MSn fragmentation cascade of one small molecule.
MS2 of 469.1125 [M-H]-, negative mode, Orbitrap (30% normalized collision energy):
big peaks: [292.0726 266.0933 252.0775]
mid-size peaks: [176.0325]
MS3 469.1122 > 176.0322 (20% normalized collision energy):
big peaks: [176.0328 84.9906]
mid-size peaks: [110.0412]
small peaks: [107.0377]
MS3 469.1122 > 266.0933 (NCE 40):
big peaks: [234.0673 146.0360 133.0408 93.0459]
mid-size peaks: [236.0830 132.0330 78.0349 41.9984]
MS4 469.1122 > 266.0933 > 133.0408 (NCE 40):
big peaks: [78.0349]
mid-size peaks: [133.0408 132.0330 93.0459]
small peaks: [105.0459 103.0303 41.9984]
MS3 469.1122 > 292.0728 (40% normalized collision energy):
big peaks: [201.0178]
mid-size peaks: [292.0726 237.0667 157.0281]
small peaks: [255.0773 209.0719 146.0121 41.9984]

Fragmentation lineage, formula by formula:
C23H16F3N4O4- -(C8H4F3NO2)-> C15H12N3O2-
C23H16F3N4O4- -(C7H6F3NO)-> C16H10N3O3-
FORMULA: C23H17F3N4O4
SMILES: O=C(Cn1c(=O)n(Cc2ccccc2)c(=O)c2ncccc21)Nc1ccc(OC(F)(F)F)cc1
NAME: 2-{3-benzyl-2,4-dioxo-1H,2H,3H,4H-pyrido[3,2-d]pyrimidin-1-yl}-N-[4-(trifluoromethoxy)phenyl]acetamide
